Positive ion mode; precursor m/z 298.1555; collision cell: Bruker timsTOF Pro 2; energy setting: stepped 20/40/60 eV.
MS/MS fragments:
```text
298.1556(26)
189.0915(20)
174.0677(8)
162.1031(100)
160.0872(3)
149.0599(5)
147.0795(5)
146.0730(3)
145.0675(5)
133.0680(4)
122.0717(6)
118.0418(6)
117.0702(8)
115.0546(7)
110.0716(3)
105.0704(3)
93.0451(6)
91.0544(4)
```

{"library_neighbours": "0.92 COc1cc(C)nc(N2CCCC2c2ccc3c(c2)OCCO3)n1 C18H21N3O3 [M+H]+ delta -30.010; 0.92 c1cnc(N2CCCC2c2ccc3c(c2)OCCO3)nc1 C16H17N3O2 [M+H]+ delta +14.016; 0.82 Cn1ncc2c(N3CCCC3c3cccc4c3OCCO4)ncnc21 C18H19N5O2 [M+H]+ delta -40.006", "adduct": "[M+H]+", "formula": "C17H19N3O2", "fragments": "189.0915 C12H13O2+; 162.1031 C9H12N3+; 117.0702 C9H9+; 115.0546 C9H7+; 93.0451 C5H5N2+", "groups": "benzene ring, pyrrolidine, pyrimidine", "smiles": "c12ccc(C3CCCN3c3nccc(C)n3)cc1OCCO2", "name": "2-[2-(2,3-dihydro-1,4-benzodioxin-6-yl)pyrrolidin-1-yl]-4-methylpyrimidine"}
